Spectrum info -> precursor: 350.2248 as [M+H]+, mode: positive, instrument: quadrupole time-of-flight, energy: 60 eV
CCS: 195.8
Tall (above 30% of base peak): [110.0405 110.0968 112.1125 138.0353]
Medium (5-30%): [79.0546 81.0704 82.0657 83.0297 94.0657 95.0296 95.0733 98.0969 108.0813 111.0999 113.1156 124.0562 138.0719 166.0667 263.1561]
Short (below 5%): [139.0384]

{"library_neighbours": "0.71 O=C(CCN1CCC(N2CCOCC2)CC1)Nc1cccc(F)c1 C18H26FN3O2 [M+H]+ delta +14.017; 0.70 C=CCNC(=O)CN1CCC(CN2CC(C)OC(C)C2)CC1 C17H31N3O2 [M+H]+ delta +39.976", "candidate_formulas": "C19H28FN3O2 (+2.8 ppm), C14H31N5O3S (+7.9 ppm), C17H36NO2PS (-8.3 ppm); 22 CHNOPSFCl formulas within 10 ppm", "formula": "C19H28FN3O2", "fragments": "166.0667 C9H9FNO+, 138.0353 C7H5FNO+, 112.1125 C7H14N+, 110.0968 C7H12N+, 110.0405 C6H5FN+, 98.0969 C6H12N+, 95.0733 C6H9N+, 82.0657 C5H8N+", "groups": "amide; tertiary amine; benzene ring; piperidine; morpholine; aryl fluoride", "smiles": "O=C(CCN1CCC(CN2CCOCC2)CC1)Nc1cccc(F)c1"}
